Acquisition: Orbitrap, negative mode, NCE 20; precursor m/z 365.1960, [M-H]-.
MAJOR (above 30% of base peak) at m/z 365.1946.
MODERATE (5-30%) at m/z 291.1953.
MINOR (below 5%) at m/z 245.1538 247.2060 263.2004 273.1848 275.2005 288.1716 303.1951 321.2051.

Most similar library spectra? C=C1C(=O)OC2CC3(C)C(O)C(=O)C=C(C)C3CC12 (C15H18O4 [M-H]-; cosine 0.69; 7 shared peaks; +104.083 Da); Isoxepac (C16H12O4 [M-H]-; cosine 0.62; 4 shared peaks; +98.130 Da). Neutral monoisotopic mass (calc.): 366.2042. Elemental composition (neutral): C20H30O6. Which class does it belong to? Furanones. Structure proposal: OC1C(O)CC2C(C)(CCC3=CC(=O)OC3O)C(C)CCC2(C)C12CO2.
